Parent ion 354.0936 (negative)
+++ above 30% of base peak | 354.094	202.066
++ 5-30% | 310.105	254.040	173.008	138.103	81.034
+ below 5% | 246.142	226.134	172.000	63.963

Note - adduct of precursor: [M-H]-. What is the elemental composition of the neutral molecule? C15H18FN3O4S. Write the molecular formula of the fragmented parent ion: C15H17FN3O4S-. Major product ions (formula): 310.105 C14H17FN3O2S-, 254.040 C10H9FN3O2S-, 173.008 C7H6FO2S-, 138.103 C7H12N3-. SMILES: Cc1c(F)cc(C(=O)O)cc1S(=O)(=O)Nc1cnn(C(C)(C)C)c1. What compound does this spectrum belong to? 3-[(1-tert-butyl-1H-pyrazol-4-yl)sulfamoyl]-5-fluoro-4-methylbenzoic acid. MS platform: Bruker timsTOF Pro 2. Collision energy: 20/40/60 eV combined. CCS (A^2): 177.0.
